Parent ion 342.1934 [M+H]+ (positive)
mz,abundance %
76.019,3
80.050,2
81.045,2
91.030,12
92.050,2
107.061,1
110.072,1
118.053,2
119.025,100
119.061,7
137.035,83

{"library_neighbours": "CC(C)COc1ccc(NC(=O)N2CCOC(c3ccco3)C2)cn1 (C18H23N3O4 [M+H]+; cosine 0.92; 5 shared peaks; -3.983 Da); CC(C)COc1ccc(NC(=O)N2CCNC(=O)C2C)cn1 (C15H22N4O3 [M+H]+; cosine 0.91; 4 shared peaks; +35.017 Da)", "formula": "C18H23N5O2", "name": "3-methyl-1-[6-(2-methylpropoxy)pyridin-3-yl]-3-{[1-(prop-2-yn-1-yl)-1H-pyrazol-4-yl]methyl}urea", "smiles": "C#CCn1cc(CN(C)C(=O)Nc2ccc(OCC(C)C)nc2)cn1", "instrument": "Bruker timsTOF Pro 2", "collision_energy": "60 eV", "ccs": "190.7"}
